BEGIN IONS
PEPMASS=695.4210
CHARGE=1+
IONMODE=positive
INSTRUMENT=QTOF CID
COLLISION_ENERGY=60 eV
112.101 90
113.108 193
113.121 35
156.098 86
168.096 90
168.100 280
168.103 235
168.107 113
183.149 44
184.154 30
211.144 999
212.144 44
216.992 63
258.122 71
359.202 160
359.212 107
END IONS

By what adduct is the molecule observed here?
[2M+Na]+
MolecularFormula:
C17H28N4O3
Compound:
1-[(5-tert-butyl-1,2,4-oxadiazol-3-yl)methyl]-4-[(2R)-oxolane-2-carbonyl]-1,4-diazepane
Structural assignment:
CC(C)(C)c1nc(CN2CCCN(C(=O)C3CCCO3)CC2)no1
